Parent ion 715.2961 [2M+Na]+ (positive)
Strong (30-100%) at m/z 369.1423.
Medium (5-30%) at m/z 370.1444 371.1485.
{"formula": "C18H22N2O5", "fragments": "369.1423 C18H22N2NaO5+", "instrument": "Bruker timsTOF Pro 2", "collision_energy": "60 eV", "ccs": "256.3"}
